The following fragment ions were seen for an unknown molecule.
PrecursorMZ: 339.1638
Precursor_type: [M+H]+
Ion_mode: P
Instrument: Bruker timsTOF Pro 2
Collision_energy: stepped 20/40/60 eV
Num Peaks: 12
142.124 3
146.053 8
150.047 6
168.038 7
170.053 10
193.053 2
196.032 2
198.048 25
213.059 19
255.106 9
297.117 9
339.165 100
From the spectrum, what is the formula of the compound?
C16H20F2N4O2
Can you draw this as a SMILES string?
CC(C)N(C(=O)c1ccc2nnc(C(F)F)n2c1)C1CCOCC1
Name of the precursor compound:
3-(difluoromethyl)-N-(oxan-4-yl)-N-(propan-2-yl)-[1,2,4]triazolo[4,3-a]pyridine-6-carboxamide
